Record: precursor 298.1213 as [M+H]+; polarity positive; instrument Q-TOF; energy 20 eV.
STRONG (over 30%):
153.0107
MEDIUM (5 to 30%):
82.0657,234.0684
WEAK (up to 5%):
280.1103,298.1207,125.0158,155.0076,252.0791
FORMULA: C15H20ClNO3
SMILES: CCOC1CC(O)(CNC(=O)c2cccc(C)c2Cl)C1
